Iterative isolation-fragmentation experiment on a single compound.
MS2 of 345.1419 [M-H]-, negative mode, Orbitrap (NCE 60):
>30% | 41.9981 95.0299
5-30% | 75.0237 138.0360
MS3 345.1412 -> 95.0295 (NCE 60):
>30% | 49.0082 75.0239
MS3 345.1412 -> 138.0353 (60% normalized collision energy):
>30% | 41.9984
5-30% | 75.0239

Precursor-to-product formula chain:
C19H19F2N2O2- -(C13H15FN2O2)-> C6H4F-
formula	C19H20F2N2O2
smiles	CC(C)(CNC(=O)c1cccc(F)c1)CNC(=O)c1cccc(F)c1
